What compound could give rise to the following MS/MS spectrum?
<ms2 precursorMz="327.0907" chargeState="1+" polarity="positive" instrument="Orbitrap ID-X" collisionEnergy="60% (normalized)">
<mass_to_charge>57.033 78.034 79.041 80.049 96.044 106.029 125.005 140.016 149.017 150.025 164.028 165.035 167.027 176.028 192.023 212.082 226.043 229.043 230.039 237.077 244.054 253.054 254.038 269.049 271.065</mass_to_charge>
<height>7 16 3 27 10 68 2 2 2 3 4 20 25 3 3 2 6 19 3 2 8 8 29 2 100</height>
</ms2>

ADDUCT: [M+H]+
FORMULA: C16H14N4O2S
SMILES: CCC(=O)Nc1nc2ccc(NC(=O)c3cccnc3)cc2s1
